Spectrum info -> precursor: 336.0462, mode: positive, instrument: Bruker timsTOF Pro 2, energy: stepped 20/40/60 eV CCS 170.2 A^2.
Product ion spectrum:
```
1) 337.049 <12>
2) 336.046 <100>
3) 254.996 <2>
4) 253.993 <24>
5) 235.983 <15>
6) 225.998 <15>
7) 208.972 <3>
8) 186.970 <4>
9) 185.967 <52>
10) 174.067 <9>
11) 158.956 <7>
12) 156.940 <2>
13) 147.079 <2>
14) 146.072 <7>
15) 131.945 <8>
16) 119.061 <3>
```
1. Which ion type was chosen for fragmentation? [M+H]+
2. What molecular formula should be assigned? C13H14BrN5O
3. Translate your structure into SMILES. Brc1cncnc1N1CCC(c2nc(C3CC3)no2)C1
